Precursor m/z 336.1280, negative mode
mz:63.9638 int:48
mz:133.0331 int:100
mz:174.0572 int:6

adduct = [M-H]-
neutral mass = 337.1348
formula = C17H23NO4S
smiles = O=C(CCS(=O)(=O)C1CCCC1)NC1CCOc2ccccc21
instrument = Bruker timsTOF Pro 2
collision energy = 40 eV
ccs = 175.8
